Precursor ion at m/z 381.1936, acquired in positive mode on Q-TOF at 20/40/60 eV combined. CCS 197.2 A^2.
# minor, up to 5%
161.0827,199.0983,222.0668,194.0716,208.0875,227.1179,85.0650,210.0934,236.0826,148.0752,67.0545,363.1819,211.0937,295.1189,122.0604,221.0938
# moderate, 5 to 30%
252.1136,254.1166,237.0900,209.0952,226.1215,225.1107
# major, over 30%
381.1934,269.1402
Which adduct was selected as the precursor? [M+H]+
State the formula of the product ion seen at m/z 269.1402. C15H17N4O+
Based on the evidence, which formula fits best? C21H24N4O3
How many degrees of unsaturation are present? 12
Notes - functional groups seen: amide; methoxy; benzene ring; pyrimidine
Propose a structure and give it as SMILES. COc1ccc(-n2c(C)c(C)c3c(NC(=O)C4CCOCC4)ncnc32)cc1
